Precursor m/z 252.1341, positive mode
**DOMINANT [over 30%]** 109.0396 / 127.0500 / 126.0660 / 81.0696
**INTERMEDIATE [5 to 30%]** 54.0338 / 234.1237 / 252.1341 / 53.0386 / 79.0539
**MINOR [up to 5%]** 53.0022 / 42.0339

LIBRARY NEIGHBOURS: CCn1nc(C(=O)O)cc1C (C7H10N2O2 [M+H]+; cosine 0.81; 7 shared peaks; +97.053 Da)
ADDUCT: [M+H]+
CANDIDATE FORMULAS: C10H19F2N3S (+0.2 ppm), C12H17N3O3 (-0.7 ppm), C7H18ClN7O (+2.7 ppm)
FORMULA: C12H17N3O3
PRECURSOR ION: C12H18N3O3+
FRAGMENTS: 234.1237 C12H16N3O2+; 126.0660 C5H8N3O+; 109.0396 C5H5N2O+; 81.0696 C6H9+; 54.0338 C3H4N+
SMILES: Cc1cc(C(=O)NC2CCC(C(=O)O)CC2)n[nH]1
INSTRUMENT: Orbitrap ID-X, MSn scans merged into one pseudo-MS2
COLLISION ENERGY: stepped or merged NCE 20/30/40/60
